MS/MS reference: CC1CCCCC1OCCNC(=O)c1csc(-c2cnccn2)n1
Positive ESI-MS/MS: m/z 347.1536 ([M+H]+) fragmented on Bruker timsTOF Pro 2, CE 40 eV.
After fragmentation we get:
97.1021: 2 C7H13+
162.0132: 6 C7H4N3S+
189.0238: 16 C8H5N4S+
190.0076: 100 C8H4N3OS+
208.0185: 9
233.0501: 24 C10H9N4OS+
234.0488: 3
CCS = 188.3
